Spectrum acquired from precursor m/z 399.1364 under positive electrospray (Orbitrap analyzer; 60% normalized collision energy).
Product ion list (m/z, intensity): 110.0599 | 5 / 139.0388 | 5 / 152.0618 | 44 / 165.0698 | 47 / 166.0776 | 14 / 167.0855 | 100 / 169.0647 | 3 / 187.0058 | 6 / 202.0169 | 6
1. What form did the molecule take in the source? [M+H]+
2. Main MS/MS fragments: 202.0169 C7H8NO4S+, 187.0058 C7H7O4S+, 167.0855 C13H11+, 166.0776 C13H10+, 165.0698 C13H9+, 152.0618 C12H8+
3. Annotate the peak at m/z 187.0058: C7H7O4S+
4. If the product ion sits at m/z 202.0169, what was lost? C14H15N
5. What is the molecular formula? C21H22N2O4S
6. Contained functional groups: amide, sulfonamide, benzene ring, furan
7. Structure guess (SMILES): Cc1oc(C)c(S(N)(=O)=O)c1C(=O)N(C)Cc1ccccc1-c1ccccc1
